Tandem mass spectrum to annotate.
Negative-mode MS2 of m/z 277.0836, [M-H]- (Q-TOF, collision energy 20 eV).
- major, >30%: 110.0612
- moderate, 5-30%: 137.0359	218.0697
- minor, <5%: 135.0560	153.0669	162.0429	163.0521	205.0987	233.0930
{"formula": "C13H14N2O5", "name": "5-({[5-(propan-2-yl)-1,2-oxazol-3-yl]formamido}methyl)furan-2-carboxylic acid", "smiles": "c1c(C(=O)NCc2ccc(C(=O)O)o2)noc1C(C)C"}
